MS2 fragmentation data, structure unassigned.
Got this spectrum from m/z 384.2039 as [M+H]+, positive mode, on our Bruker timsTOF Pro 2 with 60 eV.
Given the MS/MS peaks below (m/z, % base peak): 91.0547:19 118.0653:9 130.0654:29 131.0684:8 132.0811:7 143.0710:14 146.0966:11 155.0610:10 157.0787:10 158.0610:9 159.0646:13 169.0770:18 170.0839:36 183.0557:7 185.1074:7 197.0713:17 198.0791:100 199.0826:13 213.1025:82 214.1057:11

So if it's [M+H]+, the molecule itself is 384.2039 - 1.0073 = 383.1966 Da.
Candidates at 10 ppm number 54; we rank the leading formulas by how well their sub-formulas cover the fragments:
C20H25N5O3 +2.3 ppm, 98%
C15H23F2N9O -7.1 ppm, 94%
C20H28ClF2N3 +6.9 ppm, 87%
In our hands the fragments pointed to C20H25N5O3: +2.3 ppm, RDBE 11.
Candidate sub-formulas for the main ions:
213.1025 C13H13N2O+, loss of C7H13N3O2
198.0791 C10H8N5+, loss of C10H18O3
197.0713 C12H9N2O+, loss of C8H17N3O2
170.0839 C11H10N2+, loss of C9H16N3O3
169.0770 C11H9N2+, loss of C9H17N3O3
157.0787 C10H9N2+, loss of C10H17N3O3
91.0547 C7H7+, loss of C13H19N5O3
The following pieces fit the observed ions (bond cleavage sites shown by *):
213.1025 *C(=O)c1cnn(-c2ccccc2C)c1CC
157.0787 *c1cnn(-c2ccccc2C)c1*
91.0547 *c1ccccc1C
What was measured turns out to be C(c1nc(CCOC)no1)N(C)C(=O)c1cnn(-c2ccccc2C)c1CC, i.e. C20H25N5O3.
